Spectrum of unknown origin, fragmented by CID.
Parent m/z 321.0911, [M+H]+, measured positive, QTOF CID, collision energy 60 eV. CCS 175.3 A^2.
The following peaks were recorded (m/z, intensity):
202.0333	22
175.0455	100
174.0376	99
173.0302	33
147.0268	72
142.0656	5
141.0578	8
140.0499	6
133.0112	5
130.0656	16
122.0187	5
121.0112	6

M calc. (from [M+H]+): 321.0911 - 1.0073 = 320.0838 Da
Even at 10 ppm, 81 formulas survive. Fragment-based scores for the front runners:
C8H13F5N6S -1.4 ppm, 91%
C16H12N6S -1.8 ppm, 94%
C10H11F3N6O3 -2.0 ppm, 89%
C9H15F3N2O7 +2.1 ppm, 88%
C15H16N2O4S +2.3 ppm, 100%
C16H12N6S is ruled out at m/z 202.0333, a fragment that C15H16N2O4S explains as C11H8NOS+.
The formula C15H16N2O4S best accounts for the observed fragments, at +2.3 ppm and RDBE 9.
Proposed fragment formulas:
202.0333 C11H8NOS+, loss of C4H9NO3
175.0455 C10H9NS+, loss of C5H8NO4
174.0376 C10H8NS+, loss of C5H9NO4
173.0302 C10H7NS+, loss of C5H10NO4
The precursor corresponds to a C15H16N2O4S species with structure COC(CNC(=O)c1ccc(-c2cccs2)nc1C)C(=O)O.
